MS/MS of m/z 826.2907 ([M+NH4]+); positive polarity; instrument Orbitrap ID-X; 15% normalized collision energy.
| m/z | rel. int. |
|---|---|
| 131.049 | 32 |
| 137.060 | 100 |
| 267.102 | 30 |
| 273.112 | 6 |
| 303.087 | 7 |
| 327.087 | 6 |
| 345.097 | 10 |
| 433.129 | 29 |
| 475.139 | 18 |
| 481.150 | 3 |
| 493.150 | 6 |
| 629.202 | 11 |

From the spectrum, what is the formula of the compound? C41H44O17. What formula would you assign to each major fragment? 629.202 C35H33O11+, 475.139 C27H23O8+, 433.129 C25H21O7+, 345.097 C18H17O7+, 303.087 C16H15O6+, 267.102 C17H15O3+, 137.060 C8H9O2+, 131.049 C9H7O+. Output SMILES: O=C(C=Cc1ccccc1)OCC=C1C(OC2OC(CO)C(O)C(O)C2O)OC=C(C(=O)OCCc2ccc(O)c(O)c2)C1CC(=O)OCCc1ccc(O)c(O)c1.
